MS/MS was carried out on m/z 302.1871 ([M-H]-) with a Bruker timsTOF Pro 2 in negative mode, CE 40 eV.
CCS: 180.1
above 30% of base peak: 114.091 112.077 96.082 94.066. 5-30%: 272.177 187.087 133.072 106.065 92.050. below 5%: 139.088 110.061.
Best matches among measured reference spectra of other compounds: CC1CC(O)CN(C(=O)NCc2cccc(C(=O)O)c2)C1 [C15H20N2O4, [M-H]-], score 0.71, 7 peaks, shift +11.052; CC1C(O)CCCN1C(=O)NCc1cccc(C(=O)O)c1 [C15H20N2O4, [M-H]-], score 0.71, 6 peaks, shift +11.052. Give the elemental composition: C17H25N3O2. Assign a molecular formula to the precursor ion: C17H24N3O2-. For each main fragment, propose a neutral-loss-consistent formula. 114.091 C6H12NO-; 112.077 C6H10NO-; 96.082 C6H10N-. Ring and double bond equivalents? 7. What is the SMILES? CC1CCN(C(=O)NC2CCN(c3ccccc3)C2)C1CO.
